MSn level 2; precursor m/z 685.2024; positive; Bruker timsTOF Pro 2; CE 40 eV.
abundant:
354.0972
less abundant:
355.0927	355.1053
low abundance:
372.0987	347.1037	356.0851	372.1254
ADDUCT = [2M+Na]+
NEUTRAL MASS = 331.1054
FORMULA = C15H19F2NO3S
RDBE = 6
